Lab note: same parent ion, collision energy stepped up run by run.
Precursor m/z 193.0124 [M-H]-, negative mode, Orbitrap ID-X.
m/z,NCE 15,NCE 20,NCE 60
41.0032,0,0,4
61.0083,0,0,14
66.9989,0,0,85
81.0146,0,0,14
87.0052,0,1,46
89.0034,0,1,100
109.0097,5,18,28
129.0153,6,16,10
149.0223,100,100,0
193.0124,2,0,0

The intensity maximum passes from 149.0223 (C6H4F3O-) at low energy to 89.0034 (C6HO-) at high energy.
fragments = 149.0223 C6H4F3O-; 129.0153 C6H3F2O-; 109.0097 C6H2FO-; 89.0034 C6HO-; 61.0083 C5H-
formula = C7H5F3O3
smiles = Cc1cc(C(=O)O)c(C(F)(F)F)o1
